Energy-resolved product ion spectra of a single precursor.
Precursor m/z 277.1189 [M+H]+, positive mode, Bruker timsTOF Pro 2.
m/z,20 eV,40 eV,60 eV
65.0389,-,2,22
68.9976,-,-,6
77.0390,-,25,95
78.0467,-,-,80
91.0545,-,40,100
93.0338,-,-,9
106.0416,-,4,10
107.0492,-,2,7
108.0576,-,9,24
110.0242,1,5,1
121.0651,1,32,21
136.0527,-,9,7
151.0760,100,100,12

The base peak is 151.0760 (C9H11O2+) when the collision energy is low and 91.0545 (C7H7+) when it is high.
1. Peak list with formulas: 151.0760 C9H11O2+, 121.0651 C8H9O+, 108.0576 C7H8O+, 91.0545 C7H7+, 78.0467 C6H6+, 77.0390 C6H5+
2. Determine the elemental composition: C14H16N2O4
3. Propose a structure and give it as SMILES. COc1cc(CNC(=O)c2cc(C)no2)cc(OC)c1
4. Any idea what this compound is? N-[(3,5-dimethoxyphenyl)methyl]-3-methyl-1,2-oxazole-5-carboxamide
